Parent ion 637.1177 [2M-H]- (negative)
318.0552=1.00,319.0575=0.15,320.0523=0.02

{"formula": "C14H13N3O4S", "instrument": "Bruker timsTOF Pro 2", "collision_energy": "20 eV", "ccs": "254.2"}
